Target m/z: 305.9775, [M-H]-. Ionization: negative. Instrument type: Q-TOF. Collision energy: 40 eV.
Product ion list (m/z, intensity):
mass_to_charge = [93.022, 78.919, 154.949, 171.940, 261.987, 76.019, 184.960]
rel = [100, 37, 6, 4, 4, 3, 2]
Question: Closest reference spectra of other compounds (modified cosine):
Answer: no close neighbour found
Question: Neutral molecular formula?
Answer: C13H10BrNO3
Question: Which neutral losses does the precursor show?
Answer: CO2 (carbon dioxide) to 261.987
Question: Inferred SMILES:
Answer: O=C(O)c1ccc(OCc2ccc(Br)cc2)nc1
